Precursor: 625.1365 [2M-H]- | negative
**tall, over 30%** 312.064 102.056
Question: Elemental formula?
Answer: C14H16ClNO5
Question: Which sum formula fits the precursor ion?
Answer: C28H31Cl2N2O10-
Question: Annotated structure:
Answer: CC(C)(NC(=O)Cc1cc(Cl)c2c(c1)OCCO2)C(=O)O
Question: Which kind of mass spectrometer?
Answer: Bruker timsTOF Pro 2
Question: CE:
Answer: 20/40/60 eV combined
Question: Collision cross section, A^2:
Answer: 232.5
